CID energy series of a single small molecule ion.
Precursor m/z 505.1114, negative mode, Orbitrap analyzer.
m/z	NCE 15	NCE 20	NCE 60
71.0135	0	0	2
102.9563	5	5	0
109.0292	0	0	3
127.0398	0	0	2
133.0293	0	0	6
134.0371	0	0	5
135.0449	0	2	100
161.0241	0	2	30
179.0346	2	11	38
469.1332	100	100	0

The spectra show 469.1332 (C21H25O12-) as the strongest signal at low energy, with 135.0449 (C8H7O2-) taking its place at high energy.
Adduct: [M+Cl]-
Fragments: 469.1332 C21H25O12-, 179.0346 C9H7O4-, 161.0241 C9H5O3-, 135.0449 C8H7O2-
Formula: C21H26O12
Smiles: O=C(C=Cc1ccc(O)c(O)c1)OC1C(O)C=CC(OC2OC(CO)C(O)C(O)C2O)C1O
